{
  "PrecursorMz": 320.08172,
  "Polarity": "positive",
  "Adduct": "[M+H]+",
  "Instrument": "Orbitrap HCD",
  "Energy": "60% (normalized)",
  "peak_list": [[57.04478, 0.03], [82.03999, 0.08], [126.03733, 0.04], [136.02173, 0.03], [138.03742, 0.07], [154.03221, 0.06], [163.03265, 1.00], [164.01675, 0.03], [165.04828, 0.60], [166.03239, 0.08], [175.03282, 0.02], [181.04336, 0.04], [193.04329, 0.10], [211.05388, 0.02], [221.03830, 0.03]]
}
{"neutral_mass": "319.0739", "precursor_ion": "C13H14N5O3S+", "fragments": "193.04329 C9H9N2OS+; 181.04336 C8H9N2OS+; 165.04828 C8H9N2S+; 163.03265 C8H7N2S+; 82.03999 C3H4N3+", "formula": "C13H13N5O3S", "rdbe": "10", "groups": "amide; thiophene; pyrimidine", "smiles": "Cc1noc(NC(=O)Cn2cnc3sc(C)c(C)c3c2=O)n1", "name": "2-{5,6-dimethyl-4-oxo-3H,4H-thieno[2,3-d]pyrimidin-3-yl}-N-(3-methyl-1,2,4-oxadiazol-5-yl)acetamide"}
